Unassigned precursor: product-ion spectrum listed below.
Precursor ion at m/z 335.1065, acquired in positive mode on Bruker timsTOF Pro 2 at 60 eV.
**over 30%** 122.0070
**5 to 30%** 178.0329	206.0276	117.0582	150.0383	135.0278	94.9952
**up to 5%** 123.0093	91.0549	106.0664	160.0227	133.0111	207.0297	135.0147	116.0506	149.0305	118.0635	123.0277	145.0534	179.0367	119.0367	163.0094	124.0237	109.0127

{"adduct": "[M+H]+", "formula": "C16H18N2O4S", "groups": "carboxylic acid; amide; lactam; thioether; benzene ring; piperidine", "smiles": "CC1Sc2ccc(C(=O)N3CCCC(C(=O)O)C3)cc2NC1=O"}
